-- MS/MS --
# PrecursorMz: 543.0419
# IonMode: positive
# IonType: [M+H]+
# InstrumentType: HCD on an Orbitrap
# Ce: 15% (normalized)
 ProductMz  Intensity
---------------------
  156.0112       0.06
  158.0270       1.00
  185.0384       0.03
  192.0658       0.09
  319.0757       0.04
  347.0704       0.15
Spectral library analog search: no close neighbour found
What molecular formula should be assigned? C18H18N6O8S3
What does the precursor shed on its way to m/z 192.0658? C8H9N5O5S3
RDBE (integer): 13
Any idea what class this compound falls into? Organoheterocyclic compounds > Lactams > Beta lactams
Annotation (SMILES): C(Sc1nnnn1CS(=O)(=O)O)C1=C(C(=O)O)N2C(=O)C(NC(=O)C(O)c3ccccc3)C2SC1
Compound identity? Cefonicid
